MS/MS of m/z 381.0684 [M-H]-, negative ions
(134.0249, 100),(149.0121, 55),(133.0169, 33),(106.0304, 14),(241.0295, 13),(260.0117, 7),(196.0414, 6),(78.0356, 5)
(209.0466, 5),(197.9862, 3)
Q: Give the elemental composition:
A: C17H19ClN2O4S
Q: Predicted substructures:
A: amide, sulfonamide, benzene ring, aryl chloride
Q: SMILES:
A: c1cccc(Cl)c1C(=O)Nc1ccc(OCC)c(S(=O)(=O)N(C)C)c1
Q: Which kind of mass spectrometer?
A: Bruker timsTOF Pro 2
Q: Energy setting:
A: 60 eV
Q: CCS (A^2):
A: 190.5
